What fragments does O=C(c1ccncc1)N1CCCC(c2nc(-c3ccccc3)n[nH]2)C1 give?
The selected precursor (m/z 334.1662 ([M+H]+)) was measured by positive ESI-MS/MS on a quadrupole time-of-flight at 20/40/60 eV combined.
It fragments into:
# big peaks
106.029 334.167
# mid-size peaks
78.034 80.049 172.087 212.118 227.130
# small peaks
104.050 198.103 200.118
